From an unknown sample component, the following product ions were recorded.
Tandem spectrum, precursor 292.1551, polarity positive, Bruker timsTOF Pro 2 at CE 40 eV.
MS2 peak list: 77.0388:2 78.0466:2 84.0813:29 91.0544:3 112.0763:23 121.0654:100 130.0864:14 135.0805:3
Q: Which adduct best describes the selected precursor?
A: [M+H]+
Q: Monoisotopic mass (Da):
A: 291.1471
Q: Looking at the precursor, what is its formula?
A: C16H22NO4+
Q: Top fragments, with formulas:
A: 130.0864 C6H12NO2+, 121.0654 C8H9O+, 112.0763 C6H10NO+, 84.0813 C5H10N+
Q: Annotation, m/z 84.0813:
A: C5H10N+
Q: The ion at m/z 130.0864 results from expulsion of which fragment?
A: C10H10O2
Q: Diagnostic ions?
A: 121.0654 = methoxybenzyl, 91.0544 = benzyl/tropylium, 84.0813 = tetrahydropyridinium (piperidine type), 77.0388 = phenyl
Q: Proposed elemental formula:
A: C16H21NO4
Q: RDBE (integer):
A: 7
Q: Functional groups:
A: carboxylic acid; amide; methoxy; benzene ring; piperidine
Q: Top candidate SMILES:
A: COc1ccc(CCC(=O)N2CCCC(C(=O)O)C2)cc1
Q: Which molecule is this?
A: 1-[3-(4-methoxyphenyl)propanoyl]piperidine-3-carboxylic acid
